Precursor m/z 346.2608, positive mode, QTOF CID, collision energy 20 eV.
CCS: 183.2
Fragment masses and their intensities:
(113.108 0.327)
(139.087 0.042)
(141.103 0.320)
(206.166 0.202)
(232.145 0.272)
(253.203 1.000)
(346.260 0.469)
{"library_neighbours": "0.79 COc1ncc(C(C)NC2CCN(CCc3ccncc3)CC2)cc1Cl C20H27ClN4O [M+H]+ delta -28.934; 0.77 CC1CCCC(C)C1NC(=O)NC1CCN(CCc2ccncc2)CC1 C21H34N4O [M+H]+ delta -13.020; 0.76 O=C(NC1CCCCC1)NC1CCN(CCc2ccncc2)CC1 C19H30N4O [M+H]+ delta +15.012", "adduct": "[M+H]+", "formula": "C19H31N5O", "fragments": "253.203 C13H25N4O+; 141.103 C7H13N2O+; 113.108 C6H13N2+", "smiles": "CN1CCC(NC(=O)NC2CCN(CCc3ccncc3)CC2)CC1"}
